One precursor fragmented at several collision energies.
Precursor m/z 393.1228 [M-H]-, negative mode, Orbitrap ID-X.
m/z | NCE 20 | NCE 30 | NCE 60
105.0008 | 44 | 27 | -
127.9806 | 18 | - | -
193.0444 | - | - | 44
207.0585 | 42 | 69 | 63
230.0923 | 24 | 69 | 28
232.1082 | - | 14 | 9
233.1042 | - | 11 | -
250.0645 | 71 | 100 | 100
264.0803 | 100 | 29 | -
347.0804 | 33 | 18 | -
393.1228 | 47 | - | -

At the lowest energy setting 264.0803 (C12H14N3O2S-) is the base peak; at the highest, 250.0645 (C11H12N3O2S-) is.
Q: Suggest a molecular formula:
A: C17H22N4O5S
Q: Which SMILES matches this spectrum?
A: CCOC(=O)CNC(=O)CSc1c(CC)cnc2c1c(=O)n(C)c(=O)n2C
